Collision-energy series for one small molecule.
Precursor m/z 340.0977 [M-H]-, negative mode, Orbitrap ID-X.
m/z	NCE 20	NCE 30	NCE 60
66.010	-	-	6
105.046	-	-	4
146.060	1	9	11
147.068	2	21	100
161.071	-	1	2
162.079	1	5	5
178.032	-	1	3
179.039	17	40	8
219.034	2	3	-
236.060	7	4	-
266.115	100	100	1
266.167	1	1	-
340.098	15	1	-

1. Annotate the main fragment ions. 179.039 C7H7N4S-; 147.068 C7H7N4-; 146.060 C7H6N4-
2. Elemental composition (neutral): C15H15N7OS
3. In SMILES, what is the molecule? Cc1cc(C)n2nc(SCC(=O)NN=Cc3cccnc3)nc2n1
